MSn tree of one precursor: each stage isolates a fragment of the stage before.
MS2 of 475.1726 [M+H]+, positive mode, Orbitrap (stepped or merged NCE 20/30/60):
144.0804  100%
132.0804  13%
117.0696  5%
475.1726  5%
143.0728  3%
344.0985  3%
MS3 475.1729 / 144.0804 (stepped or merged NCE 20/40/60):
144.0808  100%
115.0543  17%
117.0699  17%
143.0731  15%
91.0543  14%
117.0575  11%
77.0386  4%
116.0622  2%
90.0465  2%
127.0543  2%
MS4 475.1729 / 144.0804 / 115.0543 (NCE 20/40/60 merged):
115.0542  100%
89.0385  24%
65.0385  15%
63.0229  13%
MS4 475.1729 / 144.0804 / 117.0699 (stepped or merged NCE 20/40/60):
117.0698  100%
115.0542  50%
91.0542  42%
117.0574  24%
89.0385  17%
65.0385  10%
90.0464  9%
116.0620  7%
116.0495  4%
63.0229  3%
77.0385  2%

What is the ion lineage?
C24H31N2O4S2+, minus C14H21NO4S2 gives C10H10N+, minus CH3N gives C9H7+
C24H31N2O4S2+, minus C14H21NO4S2 gives C10H10N+, minus CHN gives C9H9+
Top-ranked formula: C24H30N2O4S2. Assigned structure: CC(C)(C)c1ccc(S(=O)(=O)C2CS(=O)(=O)CC2NCCc2c[nH]c3ccccc23)cc1.
